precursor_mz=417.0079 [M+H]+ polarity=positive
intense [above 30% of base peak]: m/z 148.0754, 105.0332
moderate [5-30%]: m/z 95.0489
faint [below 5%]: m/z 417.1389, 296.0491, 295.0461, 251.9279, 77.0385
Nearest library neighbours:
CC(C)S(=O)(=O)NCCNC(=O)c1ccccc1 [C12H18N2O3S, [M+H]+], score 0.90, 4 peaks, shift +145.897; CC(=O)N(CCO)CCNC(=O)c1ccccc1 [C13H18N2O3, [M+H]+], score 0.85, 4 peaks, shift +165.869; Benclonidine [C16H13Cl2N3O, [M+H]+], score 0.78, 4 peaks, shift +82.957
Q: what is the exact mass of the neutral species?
416.0000
Candidate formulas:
C12H10Cl2F4N6S (+1.3 ppm), C16H14Cl2N2O5S (+1.4 ppm), C12H6F6N4O4S (-1.9 ppm), C10H15Cl2N6O4PS (+3.9 ppm); 140 CHNOPSFCl formulas within 5 ppm
Which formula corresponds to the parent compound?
C16H14Cl2N2O5S
Rings/DBs:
10
Class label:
Benzenoids > Benzene and substituted derivatives > Benzoic acids and derivatives
Resolved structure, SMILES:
NS(=O)(=O)c1cc(C(=O)OCCNC(=O)c2ccccc2)c(Cl)cc1Cl
MS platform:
Orbitrap ID-X
Collision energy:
NCE 15/20/60 merged
